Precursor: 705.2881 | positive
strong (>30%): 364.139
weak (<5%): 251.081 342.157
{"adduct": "[2M+Na]+", "formula": "C17H19N5O3", "precursor_ion": "C34H38N10NaO6+", "smiles": "COC1CN(C(=O)COc2ccccc2C#N)CC1c1cn(C)nn1", "instrument": "Bruker timsTOF Pro 2", "collision_energy": "stepped 20/40/60 eV", "ccs": "250.1"}
